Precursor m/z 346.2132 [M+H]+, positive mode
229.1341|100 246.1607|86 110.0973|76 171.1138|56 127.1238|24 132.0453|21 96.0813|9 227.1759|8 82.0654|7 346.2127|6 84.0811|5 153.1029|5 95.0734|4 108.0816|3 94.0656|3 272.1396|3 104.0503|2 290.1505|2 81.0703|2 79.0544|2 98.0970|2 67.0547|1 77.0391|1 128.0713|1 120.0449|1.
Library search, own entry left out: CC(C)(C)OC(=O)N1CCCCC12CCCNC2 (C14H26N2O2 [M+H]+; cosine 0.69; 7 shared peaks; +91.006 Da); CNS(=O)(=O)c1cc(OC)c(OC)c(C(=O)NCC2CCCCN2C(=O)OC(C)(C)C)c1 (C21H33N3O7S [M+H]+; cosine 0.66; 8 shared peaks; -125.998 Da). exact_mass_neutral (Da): 345.2052. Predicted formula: C19H27N3O3. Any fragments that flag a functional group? 84.0811 = tetrahydropyridinium (piperidine type). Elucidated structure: O(C(=O)NCC1CCN(Cc2nc3ccccc3o2)CC1)C(C)(C)C. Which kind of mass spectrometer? Bruker timsTOF Pro 2. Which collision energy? 20/40/60 eV combined. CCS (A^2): 184.6.
